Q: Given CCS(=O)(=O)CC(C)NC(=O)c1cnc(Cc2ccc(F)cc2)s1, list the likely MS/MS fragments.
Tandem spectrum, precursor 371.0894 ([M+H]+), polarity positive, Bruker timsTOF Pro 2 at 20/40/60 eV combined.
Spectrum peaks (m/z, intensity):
98.0062 (222, C4H4NS+), 109.0453 (346, C7H6F+), 111.0142 (240), 124.0219 (64), 169.0442 (27), 192.0283 (264, C10H7FNS+), 194.0429 (62, C10H9FNS+), 207.0516 (274), 220.0230 (428, C11H7FNOS+), 220.0591 (91), 234.0746 (34), 235.0755 (44), 277.0800 (23, C14H14FN2OS+), 371.0899 (999, C16H20FN2O3S2+)
Collision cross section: 189.6
